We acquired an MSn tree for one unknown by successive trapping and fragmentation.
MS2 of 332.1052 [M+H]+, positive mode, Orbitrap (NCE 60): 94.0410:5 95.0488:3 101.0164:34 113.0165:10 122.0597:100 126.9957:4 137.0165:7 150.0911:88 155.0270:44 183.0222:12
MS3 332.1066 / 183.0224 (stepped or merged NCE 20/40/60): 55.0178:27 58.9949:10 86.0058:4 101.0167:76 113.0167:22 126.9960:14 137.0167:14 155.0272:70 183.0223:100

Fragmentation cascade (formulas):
C16H18N3O3S+, minus C9H11NO gives C7H7N2O2S+
formula: C16H17N3O3S
smiles: CCOc1ccc(N2CC(C(=O)Nc3nccs3)CC2=O)cc1
